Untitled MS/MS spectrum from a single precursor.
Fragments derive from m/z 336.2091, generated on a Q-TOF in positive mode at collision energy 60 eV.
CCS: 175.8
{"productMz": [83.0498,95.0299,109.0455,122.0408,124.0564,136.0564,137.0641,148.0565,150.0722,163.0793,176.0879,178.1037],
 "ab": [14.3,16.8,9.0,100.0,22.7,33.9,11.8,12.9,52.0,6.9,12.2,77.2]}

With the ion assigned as [M+H]+, the free molecule has mass 336.2091 - 1.0073 = 335.2018.
Against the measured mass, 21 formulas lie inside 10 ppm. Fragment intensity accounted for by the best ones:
C18H26FN3O2 +2.7 ppm, 98%
C13H29N5O3S +8.1 ppm, 21%
C16H34NO2PS -8.8 ppm, 21%
C23H26FN -9.3 ppm, 94%
Peak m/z 83.0498 is consistent with C5H7O+, a subformula of C18H26FN3O2 but not of C23H26FN.
C18H26FN3O2 was retained as the molecular formula: +2.7 ppm, RDBE 7, best fragment agreement.
Key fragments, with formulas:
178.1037 C11H13FN+, loss of C7H14N2O2
176.0879 C11H11FN+, loss of C7H16N2O2
150.0722 C9H9FN+, loss of C9H18N2O2
148.0565 C9H7FN+, loss of C9H20N2O2
136.0564 C8H7FN+, loss of C10H20N2O2
124.0564 C7H7FN+, loss of C11H20N2O2
122.0408 C7H5FN+, loss of C11H22N2O2
95.0299 C6H4F+, loss of C12H23N3O2
83.0498 C5H7O+, loss of C13H20FN3O
Portions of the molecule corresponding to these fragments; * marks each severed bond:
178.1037 *C1CCCN(c2ccccc2F)C1
176.0879 *C1CCCN(c2ccccc2F)C1
95.0299 *c1ccccc1F
83.0498 *CC1CCOC1
The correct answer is 1-[1-(2-fluorophenyl)piperidin-3-yl]-3-methyl-3-[(oxolan-3-yl)methyl]urea, C18H26FN3O2, SMILES CN(CC1CCOC1)C(=O)NC1CCCN(c2ccccc2F)C1.
